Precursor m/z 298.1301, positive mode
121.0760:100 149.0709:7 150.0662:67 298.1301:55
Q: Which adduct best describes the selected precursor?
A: [M+H]+
Q: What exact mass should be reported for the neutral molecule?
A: 297.1226
Q: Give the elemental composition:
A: C15H15N5O2
Q: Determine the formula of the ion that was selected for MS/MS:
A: C15H16N5O2+
Q: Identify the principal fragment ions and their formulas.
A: 150.0662 C7H8N3O+, 121.0760 C7H9N2+
Q: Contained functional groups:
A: methoxy; pyridine; pyrazole
Q: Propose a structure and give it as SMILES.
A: COc1ccc(-c2noc(C3CCc4[nH]ncc4C3)n2)cn1
Q: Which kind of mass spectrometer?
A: Orbitrap ID-X
Q: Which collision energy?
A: NCE 20%
